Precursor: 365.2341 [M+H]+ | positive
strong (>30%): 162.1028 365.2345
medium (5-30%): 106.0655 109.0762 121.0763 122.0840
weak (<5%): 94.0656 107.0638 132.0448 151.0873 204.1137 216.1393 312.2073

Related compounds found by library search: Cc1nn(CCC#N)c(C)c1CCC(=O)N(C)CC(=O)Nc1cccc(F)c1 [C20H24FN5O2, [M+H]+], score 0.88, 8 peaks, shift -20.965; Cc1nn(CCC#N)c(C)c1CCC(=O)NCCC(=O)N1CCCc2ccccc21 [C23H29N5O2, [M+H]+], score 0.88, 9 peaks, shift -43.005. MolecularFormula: C22H28N4O. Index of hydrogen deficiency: 11. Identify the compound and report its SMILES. c1(C)nn(CCC#N)c(C)c1CCC(=O)N1CCCCCc2ccccc21. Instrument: Bruker timsTOF Pro 2. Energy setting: 20/40/60 eV combined. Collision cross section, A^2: 187.0.
